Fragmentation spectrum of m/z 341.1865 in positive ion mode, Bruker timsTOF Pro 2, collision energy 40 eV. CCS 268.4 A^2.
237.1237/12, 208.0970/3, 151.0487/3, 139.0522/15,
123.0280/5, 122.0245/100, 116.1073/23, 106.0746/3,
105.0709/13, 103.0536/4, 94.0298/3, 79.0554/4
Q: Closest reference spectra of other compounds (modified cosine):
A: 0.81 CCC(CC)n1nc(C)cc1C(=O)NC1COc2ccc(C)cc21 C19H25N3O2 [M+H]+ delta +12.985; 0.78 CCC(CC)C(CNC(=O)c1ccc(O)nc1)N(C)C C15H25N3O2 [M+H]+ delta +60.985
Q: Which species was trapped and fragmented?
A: [M+H]+
Q: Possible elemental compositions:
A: C14H30Cl2N4O (-1.3 ppm), C20H24N2O3 (+1.6 ppm), C20H27ClF2 (+6.7 ppm), C13H29FN4OS2 (+7.5 ppm), C15H30F2N2S2 (-7.7 ppm); 42 CHNOPSFCl formulas within 10 ppm
Q: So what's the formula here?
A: C20H24N2O3
Q: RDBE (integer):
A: 10
Q: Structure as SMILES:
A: CC(Oc1ccc(C(=O)NCCC2CCCO2)cn1)c1ccccc1
